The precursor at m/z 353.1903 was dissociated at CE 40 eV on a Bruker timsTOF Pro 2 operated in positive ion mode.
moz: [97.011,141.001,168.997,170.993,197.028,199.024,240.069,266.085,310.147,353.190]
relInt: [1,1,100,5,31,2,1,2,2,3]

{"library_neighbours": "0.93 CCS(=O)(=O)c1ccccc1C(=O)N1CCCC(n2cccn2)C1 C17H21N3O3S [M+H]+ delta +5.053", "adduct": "[M+H]+", "formula": "C18H28N2O3S", "precursor_ion": "C18H29N2O3S+", "groups": "amide; sulfone; tertiary amine; benzene ring; piperazine", "smiles": "CCS(=O)(=O)c1ccccc1C(=O)N1CCN(CCC(C)C)CC1"}
